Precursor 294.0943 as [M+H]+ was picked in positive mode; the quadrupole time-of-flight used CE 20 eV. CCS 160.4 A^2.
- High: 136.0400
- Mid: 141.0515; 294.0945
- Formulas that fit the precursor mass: C9H19Cl2F2N3O (-1.0 ppm), C7H15ClF3N5O2 (+1.3 ppm), C15H13F2NO3 (+2.3 ppm), C11H12FN7S (+3.9 ppm); 39 CHNOPSFCl formulas within 10 ppm
- Which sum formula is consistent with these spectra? C15H13F2NO3
- Translate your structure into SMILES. Cc1ccc(C(=O)OCCc2cccc(F)c2F)c(=O)[nH]1
